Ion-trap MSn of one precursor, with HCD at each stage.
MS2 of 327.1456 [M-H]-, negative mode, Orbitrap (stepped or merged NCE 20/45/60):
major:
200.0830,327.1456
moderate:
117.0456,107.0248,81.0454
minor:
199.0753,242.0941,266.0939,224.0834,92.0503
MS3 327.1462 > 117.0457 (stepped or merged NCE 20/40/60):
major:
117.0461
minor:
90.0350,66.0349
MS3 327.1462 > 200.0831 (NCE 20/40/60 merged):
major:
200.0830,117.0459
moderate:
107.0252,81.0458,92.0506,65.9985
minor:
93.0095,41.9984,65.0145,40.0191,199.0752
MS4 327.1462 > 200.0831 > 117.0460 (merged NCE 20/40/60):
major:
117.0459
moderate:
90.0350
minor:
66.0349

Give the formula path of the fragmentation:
C17H19N4O3- -(C6H9NO2)-> C11H10N3O-
- What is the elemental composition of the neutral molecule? C17H20N4O3
- What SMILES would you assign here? Cc1cc(=O)nc(-c2ccc(NC(=O)CC3COCCN3)cc2)[nH]1
